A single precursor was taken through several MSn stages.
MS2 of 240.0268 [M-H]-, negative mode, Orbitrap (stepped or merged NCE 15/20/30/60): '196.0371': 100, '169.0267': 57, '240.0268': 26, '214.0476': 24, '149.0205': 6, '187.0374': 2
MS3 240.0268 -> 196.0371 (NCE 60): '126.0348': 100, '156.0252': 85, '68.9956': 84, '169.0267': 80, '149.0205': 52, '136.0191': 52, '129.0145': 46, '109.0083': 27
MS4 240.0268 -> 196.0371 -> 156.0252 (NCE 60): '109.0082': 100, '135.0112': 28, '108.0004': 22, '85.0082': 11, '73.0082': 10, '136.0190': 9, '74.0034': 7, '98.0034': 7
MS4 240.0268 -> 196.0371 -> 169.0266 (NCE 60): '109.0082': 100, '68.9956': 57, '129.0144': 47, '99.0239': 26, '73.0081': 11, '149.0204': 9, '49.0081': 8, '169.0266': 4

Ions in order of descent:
C11H5F3NO2- -(CO2)-> C10H5F3N- -(F2H2)-> C10H3FN-
C11H5F3NO2- -(CO2)-> C10H5F3N- -(CHN)-> C9H4F3-
{"formula": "C11H6F3NO2", "smiles": "O=C(O)c1cncc2c(C(F)(F)F)cccc12"}
